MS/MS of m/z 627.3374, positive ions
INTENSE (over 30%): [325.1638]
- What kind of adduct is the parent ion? [2M+Na]+
- Chemical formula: C16H22N4O2
- Instrument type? Bruker timsTOF Pro 2
- Which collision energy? 40 eV
- Collision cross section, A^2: 278.4
